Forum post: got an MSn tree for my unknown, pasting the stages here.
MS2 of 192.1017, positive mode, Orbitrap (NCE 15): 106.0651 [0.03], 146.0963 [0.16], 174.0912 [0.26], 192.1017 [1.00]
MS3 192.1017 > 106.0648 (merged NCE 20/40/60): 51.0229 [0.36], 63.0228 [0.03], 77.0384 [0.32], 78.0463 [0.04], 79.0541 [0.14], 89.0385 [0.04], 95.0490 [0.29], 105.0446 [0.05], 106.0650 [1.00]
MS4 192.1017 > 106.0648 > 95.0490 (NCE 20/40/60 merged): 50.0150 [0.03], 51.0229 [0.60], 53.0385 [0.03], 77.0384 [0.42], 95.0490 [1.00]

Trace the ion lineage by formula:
C11H14NO2+ -(C4H6O2)-> C7H8N+
{"adduct": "[M+H]+", "formula": "C11H13NO2", "smiles": "O=C(O)C1CCN(c2ccccc2)C1"}
